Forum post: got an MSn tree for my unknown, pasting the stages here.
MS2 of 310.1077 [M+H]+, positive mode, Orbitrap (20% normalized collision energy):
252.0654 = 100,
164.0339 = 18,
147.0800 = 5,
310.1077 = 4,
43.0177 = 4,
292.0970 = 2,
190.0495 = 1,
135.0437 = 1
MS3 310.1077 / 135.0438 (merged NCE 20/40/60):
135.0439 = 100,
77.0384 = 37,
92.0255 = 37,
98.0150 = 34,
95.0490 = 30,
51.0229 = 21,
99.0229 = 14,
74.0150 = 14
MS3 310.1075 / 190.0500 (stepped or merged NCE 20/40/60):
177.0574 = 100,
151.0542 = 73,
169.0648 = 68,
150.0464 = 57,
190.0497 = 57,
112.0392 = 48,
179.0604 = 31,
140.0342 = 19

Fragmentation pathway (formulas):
C18H16NO4+, minus C8H8O gives C10H8NO3+
1. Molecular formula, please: C18H15NO4
2. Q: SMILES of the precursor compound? O=c1oc2cccnc2c(O)c1C(CC(C)=O)c1ccccc1
